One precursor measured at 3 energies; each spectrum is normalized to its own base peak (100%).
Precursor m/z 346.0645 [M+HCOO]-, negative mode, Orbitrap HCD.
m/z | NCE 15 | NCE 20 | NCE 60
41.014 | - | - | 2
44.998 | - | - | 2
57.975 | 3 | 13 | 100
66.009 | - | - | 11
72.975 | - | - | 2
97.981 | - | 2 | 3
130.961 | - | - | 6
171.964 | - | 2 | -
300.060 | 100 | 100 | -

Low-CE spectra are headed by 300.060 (C10H14N5O2S2-); high-CE spectra are headed by 57.975 (CNS-).
- Annotate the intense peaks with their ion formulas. 300.060 C10H14N5O2S2-; 57.975 CNS-
- What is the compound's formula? C10H15N5O2S2
- SMILES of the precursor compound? NC(=O)C1CCN(C(=O)CSc2nnc(N)s2)CC1
- What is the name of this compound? 1-{[(5-amino-1,3,4-thiadiazol-2-yl)sulfanyl]acetyl}piperidine-4-carboxamide
